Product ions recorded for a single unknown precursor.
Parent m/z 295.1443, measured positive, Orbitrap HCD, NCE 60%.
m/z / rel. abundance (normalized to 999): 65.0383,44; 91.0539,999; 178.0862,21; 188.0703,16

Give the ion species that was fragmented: [M+H]+. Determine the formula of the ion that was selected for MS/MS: C18H19N2O2+. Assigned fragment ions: 91.0539 C7H7+. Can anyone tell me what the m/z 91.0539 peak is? C7H7+. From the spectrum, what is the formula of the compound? C18H18N2O2. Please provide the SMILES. CC1(C)C(=O)Nc2cc(C(=O)NCc3ccccc3)ccc21.
